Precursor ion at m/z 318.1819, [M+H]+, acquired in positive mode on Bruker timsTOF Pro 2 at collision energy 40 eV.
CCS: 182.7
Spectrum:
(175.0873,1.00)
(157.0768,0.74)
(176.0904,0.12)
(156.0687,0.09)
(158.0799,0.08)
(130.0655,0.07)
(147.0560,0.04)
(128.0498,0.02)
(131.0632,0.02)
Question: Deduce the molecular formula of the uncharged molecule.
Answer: C17H23N3O3
Question: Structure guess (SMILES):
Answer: O=C(NC1CCC(C(=O)O)CC1)c1cccnc1N1CCCC1
